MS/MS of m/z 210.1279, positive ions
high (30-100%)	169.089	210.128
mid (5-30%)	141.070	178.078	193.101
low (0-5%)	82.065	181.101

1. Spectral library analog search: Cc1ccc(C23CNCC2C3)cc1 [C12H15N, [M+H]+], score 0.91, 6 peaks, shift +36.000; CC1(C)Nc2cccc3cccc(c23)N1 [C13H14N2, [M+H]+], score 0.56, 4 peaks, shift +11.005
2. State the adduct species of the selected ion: [M+H]+
3. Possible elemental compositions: C15H15N (+0.8 ppm), C5H13F2N7 (+2.7 ppm), C12H16FNO (-4.6 ppm); 4 CHNOPSFCl formulas within 5 ppm
4. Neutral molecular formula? C15H15N
5. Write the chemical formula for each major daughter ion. 193.101 C15H13+, 169.089 C12H11N+, 141.070 C11H9+
6. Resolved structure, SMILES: c1ccc2cc(C34CNCC3C4)ccc2c1
7. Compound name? Centanafadine
8. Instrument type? Orbitrap ID-X
9. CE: NCE 20
